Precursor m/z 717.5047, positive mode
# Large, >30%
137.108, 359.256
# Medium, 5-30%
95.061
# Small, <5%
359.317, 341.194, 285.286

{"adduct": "[2M+H]+", "formula": "C19H30N6O", "groups": "lactam, secondary amine, pyrazole", "smiles": "O=C1CCC(CNCc2cn(C(C)C)nc2C)C(c2cnn(C)c2)N1C", "instrument": "Bruker timsTOF Pro 2", "collision_energy": "20/40/60 eV combined", "ccs": "270.8"}
